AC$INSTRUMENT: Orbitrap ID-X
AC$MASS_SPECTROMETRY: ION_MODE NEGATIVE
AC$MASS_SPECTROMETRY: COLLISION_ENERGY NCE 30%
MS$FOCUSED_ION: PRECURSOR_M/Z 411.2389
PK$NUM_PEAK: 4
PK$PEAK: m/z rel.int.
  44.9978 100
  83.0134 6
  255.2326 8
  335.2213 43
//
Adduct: [M+HCOO]-
Formulas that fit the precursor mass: C21H34O5 (+0.2 ppm), C19H36F2O2S (+0.8 ppm), C15H35N4O4P (+3.0 ppm), C22H35FOS (+3.9 ppm); 14 CHNOPSFCl formulas within 5 ppm
MolecularFormula: C21H34O5
Precursor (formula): C22H35O7-
Connectivity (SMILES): CC12CCC(O)CC1CCC1C2C(O)CC2(C)C1CCC2(O)C(=O)CO
Name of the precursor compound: Allotetrahydrocortisol
